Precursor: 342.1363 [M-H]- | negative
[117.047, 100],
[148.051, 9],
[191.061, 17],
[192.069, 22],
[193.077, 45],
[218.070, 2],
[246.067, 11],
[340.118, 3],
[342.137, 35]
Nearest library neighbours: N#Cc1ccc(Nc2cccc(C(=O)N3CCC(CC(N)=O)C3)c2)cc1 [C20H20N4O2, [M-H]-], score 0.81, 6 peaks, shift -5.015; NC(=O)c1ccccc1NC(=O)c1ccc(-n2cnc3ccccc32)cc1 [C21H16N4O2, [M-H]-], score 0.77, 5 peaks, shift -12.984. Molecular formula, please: C20H17N5O. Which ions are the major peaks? 193.077 C13H9N2-, 192.069 C13H8N2-, 191.061 C13H7N2-, 148.051 C7H6N3O-, 117.047 C7H5N2-. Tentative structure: N#Cc1ccc(Nc2cccc(C(=O)Nc3cc4n(n3)CCC4)c2)cc1. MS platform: Bruker timsTOF Pro 2. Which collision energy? 40 eV. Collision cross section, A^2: 195.2.
